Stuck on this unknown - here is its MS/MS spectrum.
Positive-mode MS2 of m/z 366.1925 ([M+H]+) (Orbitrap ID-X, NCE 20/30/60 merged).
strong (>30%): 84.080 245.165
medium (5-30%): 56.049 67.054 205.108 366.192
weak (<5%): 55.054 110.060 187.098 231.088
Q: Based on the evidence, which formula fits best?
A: C20H23N5O2
Q: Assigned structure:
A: N#Cc1nccnc1OC1CCCN(C(=O)NCCCc2ccccc2)C1
